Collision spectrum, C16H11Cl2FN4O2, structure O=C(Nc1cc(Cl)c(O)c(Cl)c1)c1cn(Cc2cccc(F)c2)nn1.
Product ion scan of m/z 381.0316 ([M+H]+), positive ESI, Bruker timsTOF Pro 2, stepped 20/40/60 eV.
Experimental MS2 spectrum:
83.028,8
109.045,100 [C7H6F+]
121.046,2
136.057,2
138.072,6
148.052,3
148.057,7
187.965,2
204.057,25
318.058,3
381.034,3 [C16H12Cl2FN4O2+]
